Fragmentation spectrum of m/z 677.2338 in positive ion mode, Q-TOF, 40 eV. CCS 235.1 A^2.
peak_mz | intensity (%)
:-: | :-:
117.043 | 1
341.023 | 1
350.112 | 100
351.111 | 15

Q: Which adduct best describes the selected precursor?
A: [2M+Na]+
Q: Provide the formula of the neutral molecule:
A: C17H17N3O4
Q: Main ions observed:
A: 350.112 C17H17N3NaO4+
Q: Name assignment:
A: methyl 3-({2-[(pyridin-2-yl)carbamoyl]ethyl}carbamoyl)benzoate
Q: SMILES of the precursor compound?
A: COC(=O)c1cccc(C(=O)NCCC(=O)Nc2ccccn2)c1
